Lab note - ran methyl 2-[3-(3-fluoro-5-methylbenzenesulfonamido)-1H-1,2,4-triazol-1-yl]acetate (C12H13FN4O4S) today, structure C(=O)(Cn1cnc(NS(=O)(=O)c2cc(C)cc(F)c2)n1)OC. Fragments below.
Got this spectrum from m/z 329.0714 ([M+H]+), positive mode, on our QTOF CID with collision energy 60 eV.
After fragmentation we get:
BEGIN PEAKS
70.041(751) C2H4N3+
83.030(241)
89.038(25) C7H5+
97.052(1000)
109.045(764) C7H6F+
122.039(36)
137.052(56)
149.052(88)
150.059(56)
156.065(73)
164.063(26)
176.063(37)
END PEAKS
